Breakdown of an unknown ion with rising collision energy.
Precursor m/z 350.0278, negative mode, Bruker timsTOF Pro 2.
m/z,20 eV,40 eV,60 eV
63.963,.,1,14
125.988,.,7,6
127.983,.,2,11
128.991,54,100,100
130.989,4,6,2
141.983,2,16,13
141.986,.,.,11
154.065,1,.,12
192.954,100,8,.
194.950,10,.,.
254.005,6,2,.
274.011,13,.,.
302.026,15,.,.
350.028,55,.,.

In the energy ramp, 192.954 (C6H3ClFO2S-) starts as the base peak and 128.991 (C6H3ClF-) ends as it.
{"adduct": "[M-H]-", "formula": "C13H15ClFNO5S", "smiles": "COCC1(C(=O)O)CCCN1S(=O)(=O)c1cccc(Cl)c1F"}
